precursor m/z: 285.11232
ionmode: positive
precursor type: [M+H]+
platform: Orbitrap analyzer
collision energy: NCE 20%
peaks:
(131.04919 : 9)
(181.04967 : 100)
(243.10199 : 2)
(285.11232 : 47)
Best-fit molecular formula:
C17H16O4
Translate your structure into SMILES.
C(=O)(C=Cc1ccccc1)c1c(O)cc(OC)cc1OC
What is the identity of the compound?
Flavokawain b
